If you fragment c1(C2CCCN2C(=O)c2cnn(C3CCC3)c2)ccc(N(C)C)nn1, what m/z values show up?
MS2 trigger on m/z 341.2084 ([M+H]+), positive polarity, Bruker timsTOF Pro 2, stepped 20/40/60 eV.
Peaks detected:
Intense: m/z 176.1187 341.2092
Moderate: m/z 95.0241 106.0655 118.0526 131.0605 132.0684 133.0776 149.0713 161.0951 207.1128
Faint: m/z 160.0873
CCS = 188.9
